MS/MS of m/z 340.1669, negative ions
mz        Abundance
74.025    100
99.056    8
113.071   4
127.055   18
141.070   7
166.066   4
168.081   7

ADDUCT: [M-H]-
FORMULA: C19H23N3O3
SMILES: O=C(O)CNC(=O)CN1CCN(Cc2cccc3ccccc23)CC1
INSTRUMENT: Bruker timsTOF Pro 2
COLLISION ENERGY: 40 eV
CCS: 194.6
